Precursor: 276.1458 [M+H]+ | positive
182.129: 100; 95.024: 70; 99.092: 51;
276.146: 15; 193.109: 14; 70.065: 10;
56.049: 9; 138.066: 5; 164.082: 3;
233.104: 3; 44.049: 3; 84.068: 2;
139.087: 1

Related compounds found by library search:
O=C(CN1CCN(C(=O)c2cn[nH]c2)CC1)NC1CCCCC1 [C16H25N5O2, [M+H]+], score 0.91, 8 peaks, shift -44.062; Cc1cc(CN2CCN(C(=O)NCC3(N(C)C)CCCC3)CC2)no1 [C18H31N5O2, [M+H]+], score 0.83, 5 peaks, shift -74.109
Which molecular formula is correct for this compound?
C13H17N5O2
Calculated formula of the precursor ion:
C13H18N5O2+
Fragment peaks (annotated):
193.109 C9H13N4O+, 182.129 C9H16N3O+, 99.092 C5H11N2+, 95.024 C4H3N2O+, 70.065 C4H8N+
SMILES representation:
Cc1cc(CN2CCN(C(=O)c3cn[nH]c3)CC2)no1
Instrument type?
Orbitrap ID-X
Which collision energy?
merged NCE 20/30/60
